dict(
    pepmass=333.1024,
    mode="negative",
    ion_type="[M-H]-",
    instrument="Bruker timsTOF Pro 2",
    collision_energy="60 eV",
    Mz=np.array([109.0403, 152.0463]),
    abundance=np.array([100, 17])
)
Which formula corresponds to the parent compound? C15H18N4O3S
List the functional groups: amide; methoxy; carbamate; benzene ring
Name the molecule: methyl N-{1-[(5-benzyl-1,3,4-thiadiazol-2-yl)carbamoyl]-1-methylethyl}carbamate
Any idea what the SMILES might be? COC(=O)NC(C)(C)C(=O)Nc1nnc(Cc2ccccc2)s1
